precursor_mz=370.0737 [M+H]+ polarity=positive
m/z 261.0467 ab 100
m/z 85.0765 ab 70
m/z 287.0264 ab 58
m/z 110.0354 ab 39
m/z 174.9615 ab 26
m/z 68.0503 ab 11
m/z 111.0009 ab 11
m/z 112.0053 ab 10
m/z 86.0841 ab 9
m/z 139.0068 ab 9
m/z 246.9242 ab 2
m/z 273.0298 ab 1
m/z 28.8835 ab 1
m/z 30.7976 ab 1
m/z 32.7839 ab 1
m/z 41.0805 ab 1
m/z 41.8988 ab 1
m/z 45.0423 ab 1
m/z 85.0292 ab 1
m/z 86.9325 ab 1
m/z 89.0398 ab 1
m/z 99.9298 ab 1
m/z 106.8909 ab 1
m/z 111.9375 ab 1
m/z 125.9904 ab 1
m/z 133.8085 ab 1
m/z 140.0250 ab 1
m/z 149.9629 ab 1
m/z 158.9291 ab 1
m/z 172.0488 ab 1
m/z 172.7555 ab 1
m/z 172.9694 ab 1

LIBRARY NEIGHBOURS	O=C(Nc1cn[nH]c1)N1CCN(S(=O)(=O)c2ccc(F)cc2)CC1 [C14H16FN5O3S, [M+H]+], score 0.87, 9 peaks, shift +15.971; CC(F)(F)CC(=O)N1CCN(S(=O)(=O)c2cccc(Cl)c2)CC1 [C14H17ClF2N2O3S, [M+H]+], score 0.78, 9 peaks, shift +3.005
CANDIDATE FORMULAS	C14H16ClN5O3S (+0.5 ppm), C23H7N5O (+3.7 ppm), C11H17Cl2F4N3O2 (+8.2 ppm); 138 CHNOPSFCl formulas within 10 ppm
FORMULA	C14H16ClN5O3S
SMILES	O=C(Nc1cn[nH]c1)N1CCN(S(=O)(=O)c2ccccc2Cl)CC1
INSTRUMENT	Bruker timsTOF Pro 2
COLLISION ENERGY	20/40/60 eV combined
CCS	240.5
